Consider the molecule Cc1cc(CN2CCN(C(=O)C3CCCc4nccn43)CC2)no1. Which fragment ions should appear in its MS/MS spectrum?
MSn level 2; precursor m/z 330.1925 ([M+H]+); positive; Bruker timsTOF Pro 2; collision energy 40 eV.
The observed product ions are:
TALL: 121.077 [C7H9N2+]	122.084 [C7H10N2+]	149.072 [C8H9N2O+]	192.114 [C10H14N3O+]	247.156 [C13H19N4O+]
MEDIUM: 133.077 [C8H9N2+]	178.098 [C9H12N3O+]	220.146 [C12H18N3O+]
